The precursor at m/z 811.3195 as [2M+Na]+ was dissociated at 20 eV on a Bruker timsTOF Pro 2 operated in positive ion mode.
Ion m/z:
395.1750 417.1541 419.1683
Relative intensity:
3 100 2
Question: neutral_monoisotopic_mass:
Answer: 394.1641
Question: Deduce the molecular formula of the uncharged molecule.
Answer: C21H22N4O4
